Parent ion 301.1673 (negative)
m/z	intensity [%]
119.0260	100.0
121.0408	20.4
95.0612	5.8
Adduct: [M-H]-
Neutral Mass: 302.1743
Formula: C16H22N4O2
Fragments: 121.0408 C6H5N2O-, 119.0260 C6H3N2O-, 95.0612 C5H7N2-
Smiles: n1c(C)cc(C(=O)NCc2ccc(OC(C)(C)C)nc2)n1C
Instrument: Bruker timsTOF Pro 2
Collision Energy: 60 eV
Ccs: 186.7
